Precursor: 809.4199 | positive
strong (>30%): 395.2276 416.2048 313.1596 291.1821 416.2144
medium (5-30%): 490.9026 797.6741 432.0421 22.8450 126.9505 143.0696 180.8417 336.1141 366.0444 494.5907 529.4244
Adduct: [2M+Na]+
Formula: C22H27N5O2
Smiles: Cc1cc2nc(C)c(CCC(=O)N3CCN(c4ccccc4O)CC3)c(C)n2n1
Instrument: Bruker timsTOF Pro 2
Collision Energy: 60 eV
Ccs: 274.5
